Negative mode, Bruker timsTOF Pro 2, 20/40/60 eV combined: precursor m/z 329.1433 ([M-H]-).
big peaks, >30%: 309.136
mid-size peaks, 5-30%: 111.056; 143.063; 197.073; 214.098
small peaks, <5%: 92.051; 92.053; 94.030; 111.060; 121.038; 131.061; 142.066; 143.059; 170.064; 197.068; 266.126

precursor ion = C17H18FN4O2-
fragments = 309.136 C17H17N4O2-; 214.098 C12H12N3O-; 143.063 C6H8FN2O-; 111.056 C5H7N2O-
neutral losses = FH (hydrogen fluoride) to 309.136
formula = C17H19FN4O2
rdbe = 10
smiles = NC(=O)C1CC(F)CN1C(=O)CCc1cnn(-c2ccccc2)c1
